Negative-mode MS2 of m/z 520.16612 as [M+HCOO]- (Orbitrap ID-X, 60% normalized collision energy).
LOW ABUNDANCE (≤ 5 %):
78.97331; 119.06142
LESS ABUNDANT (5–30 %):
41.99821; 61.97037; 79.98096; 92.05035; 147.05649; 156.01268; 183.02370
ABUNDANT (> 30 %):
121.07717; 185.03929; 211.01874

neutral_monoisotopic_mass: 475.1678
Report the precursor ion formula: C26H26N5O5S-
Key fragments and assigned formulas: 185.03929 C7H9N2O2S-; 183.02370 C7H7N2O2S-; 156.01268 C6H6NO2S-; 147.05649 C8H7N2O-; 121.07717 C7H9N2-; 79.98096 H2NO2S-; 61.97037 NOS-; 41.99821 CNO-
m/z 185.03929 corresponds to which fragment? C7H9N2O2S-
Identify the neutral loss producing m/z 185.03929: C19H17N3O3
Hallmark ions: 41.99821 = cyanate
Anyone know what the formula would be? C25H25N5O3S
RDBE: 16
List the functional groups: sulfonamide, urea, benzene ring, pyrazole
Identify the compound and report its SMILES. NS(=O)(=O)c1cccc(CNC(=O)NCc2cn(Cc3ccccc3)nc2-c2ccccc2)c1
